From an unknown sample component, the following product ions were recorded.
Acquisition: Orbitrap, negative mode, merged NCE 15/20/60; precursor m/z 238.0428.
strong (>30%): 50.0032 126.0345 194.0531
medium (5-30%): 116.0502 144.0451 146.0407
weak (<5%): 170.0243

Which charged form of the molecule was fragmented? [M-H]-
Mass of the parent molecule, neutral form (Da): 239.0506
Assign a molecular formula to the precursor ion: C10H6F2N3O2-
Q: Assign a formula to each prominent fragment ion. 194.0531 C9H6F2N3-
Looking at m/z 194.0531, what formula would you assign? C9H6F2N3-
Annotated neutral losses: CO2 (carbon dioxide) to 194.0531
Assigned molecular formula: C10H7F2N3O2
Compute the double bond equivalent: 8
What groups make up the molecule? carboxylic acid; benzene ring
Report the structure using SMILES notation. O=C(O)c1nnn(-c2ccccc2)c1C(F)F
Can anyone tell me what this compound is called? 5-(difluoromethyl)-1-phenyl-1H-1,2,3-triazole-4-carboxylic acid
